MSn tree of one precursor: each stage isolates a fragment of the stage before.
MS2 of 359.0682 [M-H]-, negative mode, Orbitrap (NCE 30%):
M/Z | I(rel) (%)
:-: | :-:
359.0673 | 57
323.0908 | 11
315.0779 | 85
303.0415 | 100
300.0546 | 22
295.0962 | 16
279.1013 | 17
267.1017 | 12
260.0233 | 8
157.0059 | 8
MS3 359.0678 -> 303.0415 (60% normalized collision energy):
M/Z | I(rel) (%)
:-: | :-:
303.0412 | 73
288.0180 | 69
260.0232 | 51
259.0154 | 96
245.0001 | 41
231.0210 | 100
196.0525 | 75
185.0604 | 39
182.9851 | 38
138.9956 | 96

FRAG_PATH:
C19H16ClO5- -(C3H4O)-> C16H12ClO4-
1. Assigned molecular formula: C19H17ClO5
2. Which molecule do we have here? 2-Chlorounguinol
3. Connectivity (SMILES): CC=C(C)c1cc(O)c(C)c2c1Oc1cc(O)c(Cl)c(C)c1C(=O)O2
